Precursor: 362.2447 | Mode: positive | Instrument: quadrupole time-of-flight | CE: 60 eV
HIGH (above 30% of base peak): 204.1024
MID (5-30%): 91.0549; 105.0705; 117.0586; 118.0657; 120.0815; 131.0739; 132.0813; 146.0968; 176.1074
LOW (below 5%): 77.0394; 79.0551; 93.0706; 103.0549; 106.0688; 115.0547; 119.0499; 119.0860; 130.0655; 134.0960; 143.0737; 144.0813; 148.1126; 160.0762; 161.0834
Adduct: [M+H]+
Formula: C20H31N3O3
Smiles: COCCN1CCC(NC(=O)c2ccc(N3CCOCC3)c(C)c2)CC1
